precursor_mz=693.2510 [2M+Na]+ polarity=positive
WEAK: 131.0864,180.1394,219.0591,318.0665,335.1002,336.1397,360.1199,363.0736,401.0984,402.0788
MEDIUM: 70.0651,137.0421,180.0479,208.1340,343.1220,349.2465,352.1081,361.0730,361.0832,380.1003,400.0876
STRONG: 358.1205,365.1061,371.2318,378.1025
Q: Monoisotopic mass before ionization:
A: 335.1304
Q: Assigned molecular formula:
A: C16H21N3O3S
Q: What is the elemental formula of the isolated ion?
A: C32H42N6NaO6S2+
Q: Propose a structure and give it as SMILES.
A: c1(C#N)cccc(S(=O)(=O)NC(C)C(=O)N2CCCCC2C)c1
Q: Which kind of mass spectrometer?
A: Bruker timsTOF Pro 2
Q: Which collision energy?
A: 20/40/60 eV combined
Q: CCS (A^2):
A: 260.8
